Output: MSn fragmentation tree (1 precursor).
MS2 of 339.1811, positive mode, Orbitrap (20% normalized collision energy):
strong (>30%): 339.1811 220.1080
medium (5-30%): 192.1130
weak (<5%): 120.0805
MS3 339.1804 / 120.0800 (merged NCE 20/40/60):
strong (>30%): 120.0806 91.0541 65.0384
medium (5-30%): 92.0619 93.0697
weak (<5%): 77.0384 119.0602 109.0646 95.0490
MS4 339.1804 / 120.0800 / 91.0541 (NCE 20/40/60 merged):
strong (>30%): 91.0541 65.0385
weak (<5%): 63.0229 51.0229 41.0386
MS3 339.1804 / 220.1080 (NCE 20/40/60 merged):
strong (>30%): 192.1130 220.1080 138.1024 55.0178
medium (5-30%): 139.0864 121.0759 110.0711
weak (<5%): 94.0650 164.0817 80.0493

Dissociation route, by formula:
C19H23N4O2+, minus C11H13N3O2 gives C8H10N+, minus CH3N gives C7H7+
C19H23N4O2+, minus C8H9N gives C11H14N3O2+
adduct: [M+H]+
formula: C19H22N4O2
smiles: Cc1ccc(N2CC(C(=O)Nc3c4c(nn3C)CCC4)CC2=O)cc1
